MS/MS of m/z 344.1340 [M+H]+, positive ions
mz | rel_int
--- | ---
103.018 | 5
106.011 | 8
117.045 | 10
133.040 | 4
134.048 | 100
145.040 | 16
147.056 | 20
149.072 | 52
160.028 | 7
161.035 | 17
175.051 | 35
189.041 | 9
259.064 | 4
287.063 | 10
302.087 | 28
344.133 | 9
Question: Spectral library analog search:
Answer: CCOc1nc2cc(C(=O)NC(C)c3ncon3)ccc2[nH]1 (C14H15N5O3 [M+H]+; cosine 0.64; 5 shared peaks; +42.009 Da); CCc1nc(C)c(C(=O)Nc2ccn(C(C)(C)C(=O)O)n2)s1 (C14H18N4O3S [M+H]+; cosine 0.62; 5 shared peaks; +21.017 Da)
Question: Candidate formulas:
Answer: C12H21F3N3O3P (-1.6 ppm), C14H16F3N5O2 (+3.2 ppm), C14H19F2N5OS (-3.2 ppm), C15H22ClN3O4 (-9.2 ppm); 59 CHNOPSFCl formulas within 10 ppm
Question: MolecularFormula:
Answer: C14H16F3N5O2
Question: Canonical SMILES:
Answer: COc1ccc(C(=O)N(CC(F)(F)F)C(C)C)cc1-n1cnnn1
Question: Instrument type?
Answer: Bruker timsTOF Pro 2
Question: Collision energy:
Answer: 40 eV
